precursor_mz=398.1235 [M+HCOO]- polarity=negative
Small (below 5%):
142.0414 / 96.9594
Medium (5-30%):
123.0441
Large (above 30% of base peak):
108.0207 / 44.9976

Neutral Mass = 353.1263
Formula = C20H19NO5
Smiles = COC(=O)c1ccc(C(=O)NCC#CCOc2ccccc2OC)cc1
Instrument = Orbitrap ID-X
Collision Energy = NCE 60
